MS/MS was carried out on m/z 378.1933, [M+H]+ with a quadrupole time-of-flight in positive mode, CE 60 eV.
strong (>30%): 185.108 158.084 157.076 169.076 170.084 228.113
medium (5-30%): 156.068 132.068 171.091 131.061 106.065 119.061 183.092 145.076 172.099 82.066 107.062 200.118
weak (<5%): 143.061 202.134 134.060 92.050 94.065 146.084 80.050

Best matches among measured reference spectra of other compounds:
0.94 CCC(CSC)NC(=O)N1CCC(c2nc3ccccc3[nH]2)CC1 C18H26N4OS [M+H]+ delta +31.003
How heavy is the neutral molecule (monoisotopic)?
377.1852
Write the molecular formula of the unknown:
C21H23N5O2
Structure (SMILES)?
NC(=O)c1ccc(CNC(=O)N2CCC(c3nc4ccccc4[nH]3)CC2)cc1
